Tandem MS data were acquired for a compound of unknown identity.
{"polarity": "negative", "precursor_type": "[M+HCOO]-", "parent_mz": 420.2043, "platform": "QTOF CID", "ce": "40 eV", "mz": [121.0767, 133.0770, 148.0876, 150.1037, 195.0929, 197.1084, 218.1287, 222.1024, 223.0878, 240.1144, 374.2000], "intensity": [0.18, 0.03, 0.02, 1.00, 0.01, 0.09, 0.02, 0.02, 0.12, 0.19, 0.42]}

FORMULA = C22H25N5O
SMILES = O=C(C1CCn2c(cnc2-c2ccccc2)C1)N1CCC(c2ccn[nH]2)CC1
